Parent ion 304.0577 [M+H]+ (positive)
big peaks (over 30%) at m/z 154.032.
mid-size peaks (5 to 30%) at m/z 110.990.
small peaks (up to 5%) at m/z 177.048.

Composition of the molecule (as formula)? C14H13N3OS2
Fragment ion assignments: 154.032 C7H8NOS+; 110.990 C5H3OS+
Detected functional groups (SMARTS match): amide, thiophene, pyrazole
Which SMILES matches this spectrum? O=C(NCCn1ccc(-c2ccsc2)n1)c1ccsc1
Instrument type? Orbitrap ID-X
Collision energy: 30% (normalized)
